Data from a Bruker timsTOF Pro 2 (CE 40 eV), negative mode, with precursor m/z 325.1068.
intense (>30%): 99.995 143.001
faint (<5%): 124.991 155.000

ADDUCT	[M-H]-
CANDIDATE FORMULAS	C14H19ClN4O3 (-1.5 ppm), C8H20ClN8O2P (+1.7 ppm), C9H19ClF4N4O2 (+2.5 ppm), C20H16F2O2 (+6.9 ppm), C12H15F5N4O (-7.7 ppm); 60 CHNOPSFCl formulas within 10 ppm
FORMULA	C14H19ClN4O3
RDBE	7
SMILES	CC(=O)N1CCN(C(=O)CCNC(=O)c2cc(Cl)c[nH]2)CC1
